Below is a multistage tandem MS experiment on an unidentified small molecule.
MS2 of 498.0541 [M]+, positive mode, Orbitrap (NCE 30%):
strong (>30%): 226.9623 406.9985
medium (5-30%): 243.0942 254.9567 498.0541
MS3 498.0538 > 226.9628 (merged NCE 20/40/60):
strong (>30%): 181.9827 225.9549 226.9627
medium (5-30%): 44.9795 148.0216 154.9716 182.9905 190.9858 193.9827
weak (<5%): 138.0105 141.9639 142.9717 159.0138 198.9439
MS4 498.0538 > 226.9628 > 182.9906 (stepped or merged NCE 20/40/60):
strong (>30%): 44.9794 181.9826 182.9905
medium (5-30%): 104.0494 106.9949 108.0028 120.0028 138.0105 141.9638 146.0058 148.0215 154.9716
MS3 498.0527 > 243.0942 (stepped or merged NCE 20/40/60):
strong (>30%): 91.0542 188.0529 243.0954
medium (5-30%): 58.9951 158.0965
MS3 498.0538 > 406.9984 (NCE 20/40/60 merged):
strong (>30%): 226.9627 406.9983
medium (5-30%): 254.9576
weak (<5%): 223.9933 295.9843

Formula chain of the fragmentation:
C24H21ClN3OS3+ -(C7H7)-> C17H14ClN3OS3+
formula: C24H21ClN3OS3+
smiles: CCn1c(=Cc2scc[n+]2Cc2ccccc2)sc(=C2Sc3cc(Cl)ccc3N2C)c1=O
